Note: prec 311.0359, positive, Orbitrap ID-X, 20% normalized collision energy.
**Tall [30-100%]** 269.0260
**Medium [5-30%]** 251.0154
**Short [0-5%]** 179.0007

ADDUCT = [M+H]+
CANDIDATE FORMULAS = C12H11ClN4O2S (-1.6 ppm), C9H9ClF2N4O4 (+1.9 ppm), C11H15ClO6S (+2.7 ppm), C12H8ClF5N2 (-3.2 ppm), C7H14ClF3N4S2 (-4.6 ppm); 46 CHNOPSFCl formulas within 5 ppm
FORMULA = C12H11ClN4O2S
GROUPS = amide, thioether, benzene ring, aryl chloride
SMILES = CSc1nc(=O)c(-c2cc(Cl)ccc2NC(C)=O)n[nH]1
